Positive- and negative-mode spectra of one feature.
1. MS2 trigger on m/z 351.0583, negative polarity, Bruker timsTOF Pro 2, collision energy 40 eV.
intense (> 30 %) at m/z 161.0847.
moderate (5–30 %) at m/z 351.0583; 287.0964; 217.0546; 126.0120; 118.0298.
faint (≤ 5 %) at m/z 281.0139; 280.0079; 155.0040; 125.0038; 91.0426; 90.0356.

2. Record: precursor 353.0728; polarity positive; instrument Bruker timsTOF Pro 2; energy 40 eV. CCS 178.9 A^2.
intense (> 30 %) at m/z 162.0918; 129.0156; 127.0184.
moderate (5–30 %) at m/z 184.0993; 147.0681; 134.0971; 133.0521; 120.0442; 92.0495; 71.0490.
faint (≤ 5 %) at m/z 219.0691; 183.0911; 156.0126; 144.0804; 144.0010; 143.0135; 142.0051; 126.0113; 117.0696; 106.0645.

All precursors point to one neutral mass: 352.0656 from 351.0583 as [M-H]-, 352.0655 from 353.0728 as [M+H]+.
Give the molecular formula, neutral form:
C16H17ClN2O3S
Which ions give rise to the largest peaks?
from the [M+H]+ precursor, 162.0918 C10H12NO+; 134.0971 C9H12N+; 127.0184 C9H3O+; 92.0495 C6H6N+; 71.0490 C4H7O+
SMILES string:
c1c(Cl)cccc1NS(=O)(=O)c1cccc(NC(=O)CCC)c1
Known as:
N-{3-[(3-chlorophenyl)sulfamoyl]phenyl}butanamide
